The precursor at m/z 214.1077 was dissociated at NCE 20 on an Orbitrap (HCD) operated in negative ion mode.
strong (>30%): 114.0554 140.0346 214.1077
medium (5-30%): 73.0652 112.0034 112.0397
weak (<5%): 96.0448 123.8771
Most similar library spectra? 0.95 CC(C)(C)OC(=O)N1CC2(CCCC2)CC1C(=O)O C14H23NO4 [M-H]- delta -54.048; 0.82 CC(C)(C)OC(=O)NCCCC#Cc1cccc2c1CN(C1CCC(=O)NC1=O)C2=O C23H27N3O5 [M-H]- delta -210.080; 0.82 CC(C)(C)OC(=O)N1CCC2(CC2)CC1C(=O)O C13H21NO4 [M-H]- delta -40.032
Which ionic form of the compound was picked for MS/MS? [M-H]-
Monoisotopic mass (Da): 215.1158
Candidate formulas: C11H18FNS (+2.7 ppm), C10H17NO4 (-3.6 ppm)
Which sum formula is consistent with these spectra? C10H17NO4
Formula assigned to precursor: C10H16NO4-
Neutral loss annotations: C5H8O2 (a Boc group, as isobutene + CO2) to 114.0554
Can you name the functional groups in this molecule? carboxylic acid; carbamate; pyrrolidine
Any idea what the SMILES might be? C1CCN(C(=O)OC(C)(C)C)C1C(=O)O
Identified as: N-Boc-D-proline
